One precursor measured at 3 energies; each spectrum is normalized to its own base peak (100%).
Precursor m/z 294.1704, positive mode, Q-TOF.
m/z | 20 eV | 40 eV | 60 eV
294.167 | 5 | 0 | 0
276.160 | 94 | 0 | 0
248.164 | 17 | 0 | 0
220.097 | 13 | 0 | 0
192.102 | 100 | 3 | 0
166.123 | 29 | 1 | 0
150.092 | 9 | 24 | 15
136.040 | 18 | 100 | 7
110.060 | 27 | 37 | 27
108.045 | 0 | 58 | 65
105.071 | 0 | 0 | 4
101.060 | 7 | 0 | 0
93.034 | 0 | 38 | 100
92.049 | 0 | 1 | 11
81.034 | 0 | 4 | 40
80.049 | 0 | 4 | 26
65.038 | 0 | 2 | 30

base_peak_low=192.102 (C11H14NO2+); base_peak_high=93.034 (C6H5O+)
1. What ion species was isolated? [M+H]+
2. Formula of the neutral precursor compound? C16H23NO4
3. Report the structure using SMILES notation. c1ccc(OC(C)CC)cc1NC(=O)CC(C)(C)C(=O)O
